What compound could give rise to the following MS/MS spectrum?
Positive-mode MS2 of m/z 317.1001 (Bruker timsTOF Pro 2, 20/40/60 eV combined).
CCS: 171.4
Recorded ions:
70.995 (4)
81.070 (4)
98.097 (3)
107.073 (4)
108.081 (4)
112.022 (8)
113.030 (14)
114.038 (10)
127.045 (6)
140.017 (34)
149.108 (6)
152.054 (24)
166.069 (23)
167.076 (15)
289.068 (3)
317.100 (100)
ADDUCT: [M+H]+
NEUTRAL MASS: 316.0915
PRECURSOR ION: C13H21N2O3S2+
FORMULA: C13H20N2O3S2
GROUPS: amide; thiazole
SMILES: Cc1nc(C)c(C(=O)NCC2(CS(C)(=O)=O)CCC2)s1
